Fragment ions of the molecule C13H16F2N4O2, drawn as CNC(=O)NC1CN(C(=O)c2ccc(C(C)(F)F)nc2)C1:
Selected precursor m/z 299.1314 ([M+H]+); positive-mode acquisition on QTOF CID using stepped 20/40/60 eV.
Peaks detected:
(113.071 33) (131.082 39) (142.047 52) (150.036 30) (159.056 31) (170.042 100) (179.062 42) (299.132 92)
CCS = 168.3
